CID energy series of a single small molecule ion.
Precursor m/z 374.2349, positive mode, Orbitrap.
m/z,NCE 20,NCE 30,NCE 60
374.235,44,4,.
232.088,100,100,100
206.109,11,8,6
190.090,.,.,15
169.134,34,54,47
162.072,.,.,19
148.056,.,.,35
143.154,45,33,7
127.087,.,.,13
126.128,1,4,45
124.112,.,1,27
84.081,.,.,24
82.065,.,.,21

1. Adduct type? [M+H]+
2. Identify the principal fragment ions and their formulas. 232.088 C12H11FN3O+, 206.109 C11H13FN3+, 190.090 C11H11FN2+, 169.134 C9H17N2O+, 143.154 C8H19N2+, 127.087 C6H11N2O+, 126.128 C8H16N+, 124.112 C8H14N+
3. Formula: C20H28FN5O
4. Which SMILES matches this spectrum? CCCN1CCC(CNC(=O)NCc2ccc(-n3ccnc3C)c(F)c2)C1
